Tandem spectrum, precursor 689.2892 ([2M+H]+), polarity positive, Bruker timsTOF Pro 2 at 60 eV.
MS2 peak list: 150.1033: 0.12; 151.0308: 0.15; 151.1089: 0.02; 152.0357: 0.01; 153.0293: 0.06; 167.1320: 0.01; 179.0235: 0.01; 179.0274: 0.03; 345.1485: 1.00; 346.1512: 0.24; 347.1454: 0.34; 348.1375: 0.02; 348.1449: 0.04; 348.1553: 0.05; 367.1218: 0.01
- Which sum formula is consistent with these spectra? C18H21ClN4O
- Note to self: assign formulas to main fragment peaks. 345.1485 C18H22ClN4O+, 151.0308 C9H8Cl+, 150.1033 C8H12N3+
- Predicted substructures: amide, benzene ring, aryl chloride
- Title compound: 1-(3-chlorophenyl)-N-({5H,6H,7H,8H,9H-[1,2,4]triazolo[4,3-a]azepin-3-yl}methyl)cyclopropane-1-carboxamide
- Structure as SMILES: O=C(NCc1nnc2n1CCCCC2)C1(c2cccc(Cl)c2)CC1
